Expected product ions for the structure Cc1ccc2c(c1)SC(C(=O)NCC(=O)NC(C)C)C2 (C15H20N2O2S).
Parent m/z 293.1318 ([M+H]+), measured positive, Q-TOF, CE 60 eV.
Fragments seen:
(77.039 6.6)
(79.054 9.6)
(89.038 2.3)
(103.055 5.0)
(105.071 100.0)
(115.055 9.3)
(116.062 12.5)
(133.012 4.7)
(134.020 95.5)
(147.027 5.3)
(149.043 67.5)
(151.039 5.1)
